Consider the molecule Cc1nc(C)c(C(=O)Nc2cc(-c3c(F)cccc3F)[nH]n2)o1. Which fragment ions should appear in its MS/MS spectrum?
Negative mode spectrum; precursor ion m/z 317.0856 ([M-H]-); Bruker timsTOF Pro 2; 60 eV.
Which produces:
BEGIN PEAKS
    MZ 93.0148; RelativeIntensity 7
    MZ 96.0459; RelativeIntensity 8
    MZ 113.0202; RelativeIntensity 14
    MZ 137.0203; RelativeIntensity 35
    MZ 220.0332; RelativeIntensity 100
END PEAKS
